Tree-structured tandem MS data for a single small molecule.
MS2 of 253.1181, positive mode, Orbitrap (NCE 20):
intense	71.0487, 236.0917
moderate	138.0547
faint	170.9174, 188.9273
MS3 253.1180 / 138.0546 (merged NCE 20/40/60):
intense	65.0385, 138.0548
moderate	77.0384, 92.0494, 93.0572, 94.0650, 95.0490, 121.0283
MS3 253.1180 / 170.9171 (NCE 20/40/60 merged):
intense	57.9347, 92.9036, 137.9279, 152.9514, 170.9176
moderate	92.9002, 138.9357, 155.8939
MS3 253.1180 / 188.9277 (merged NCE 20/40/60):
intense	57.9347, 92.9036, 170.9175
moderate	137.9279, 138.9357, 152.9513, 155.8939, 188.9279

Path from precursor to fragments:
C12H17N2O4+, minus C5H9NO2 gives C7H8NO2+
Adduct: [M+NH4]+
Formula: C12H13NO4
Smiles: c1ccc(NC(=O)C2CCCO2)cc1C(=O)O
